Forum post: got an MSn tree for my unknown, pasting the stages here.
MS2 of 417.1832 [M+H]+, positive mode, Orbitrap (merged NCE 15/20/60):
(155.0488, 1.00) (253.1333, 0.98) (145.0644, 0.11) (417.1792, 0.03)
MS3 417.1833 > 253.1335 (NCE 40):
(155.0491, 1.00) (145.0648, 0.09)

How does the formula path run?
C23H22FN6O+ -(C7H5FN4)-> C16H17N2O+
{"formula": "C23H21FN6O", "smiles": "O=C(c1cccc2ccccc12)N1CCN(Cc2nnnn2-c2cccc(F)c2)CC1"}
